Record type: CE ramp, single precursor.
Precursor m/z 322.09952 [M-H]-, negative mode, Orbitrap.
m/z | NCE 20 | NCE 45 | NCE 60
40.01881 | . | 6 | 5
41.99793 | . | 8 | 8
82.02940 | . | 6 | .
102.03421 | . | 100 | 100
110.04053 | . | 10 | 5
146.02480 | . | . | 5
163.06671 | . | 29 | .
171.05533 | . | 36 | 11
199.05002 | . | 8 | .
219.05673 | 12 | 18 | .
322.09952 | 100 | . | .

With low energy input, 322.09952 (C18H13FN3O2-) is the prominent product ion; with high energy input, 102.03421 (C7H4N-) is.
{"fragments": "171.05533 C10H7N2O-; 163.06671 C9H8FN2-; 102.03421 C7H4N-", "formula": "C18H14FN3O2", "smiles": "c1cc(C(=O)NC2CCN(c3ccc(F)cc3)C2=O)ccc1C#N"}
